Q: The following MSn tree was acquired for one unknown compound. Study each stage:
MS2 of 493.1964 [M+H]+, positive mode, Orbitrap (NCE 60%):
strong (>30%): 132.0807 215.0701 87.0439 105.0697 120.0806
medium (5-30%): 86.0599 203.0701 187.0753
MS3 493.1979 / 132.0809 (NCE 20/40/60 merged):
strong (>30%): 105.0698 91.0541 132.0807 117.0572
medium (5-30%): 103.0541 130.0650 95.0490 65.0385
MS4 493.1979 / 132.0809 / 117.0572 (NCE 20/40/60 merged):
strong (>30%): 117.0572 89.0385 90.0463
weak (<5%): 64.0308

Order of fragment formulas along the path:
C27H29N2O7+, minus C18H19NO7 gives C9H10N+, minus CH3 gives C8H7N+
FORMULA: C27H28N2O7
SMILES: O=C(O)CCCNC(=O)C(Cc1ccccc1)NC(=O)COc1ccc2c3c(c(=O)oc2c1)CCC3
